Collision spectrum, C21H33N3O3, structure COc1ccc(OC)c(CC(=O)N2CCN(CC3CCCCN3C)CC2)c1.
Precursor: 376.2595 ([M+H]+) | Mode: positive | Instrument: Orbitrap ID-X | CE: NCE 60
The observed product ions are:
{"moz": [112.1117,58.0649,70.0648,84.0804,55.0540,81.0695,44.0493], "intensity": [100,39,6,3,3,2,2]}
